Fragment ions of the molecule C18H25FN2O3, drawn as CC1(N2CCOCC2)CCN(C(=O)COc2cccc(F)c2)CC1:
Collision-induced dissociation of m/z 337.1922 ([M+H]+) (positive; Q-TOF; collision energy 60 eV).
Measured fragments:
30-100% at m/z 79.054 [C6H7+] 81.070 [C6H9+] 82.065 [C5H8N+] 88.076 [C4H10NO+] 95.029 [C6H4F+] 97.045 [C6H6F+] 125.040 [C7H6FO+].
5-30% at m/z 70.065 [C4H8N+] 75.023 [C6H3+] 77.038 [C6H5+] 94.065 [C6H8N+] 96.081 [C6H10N+] 100.076 [C5H10NO+] 110.096 [C7H12N+] 124.076 [C7H10NO+].
0-5% at m/z 80.049 [C5H6N+].
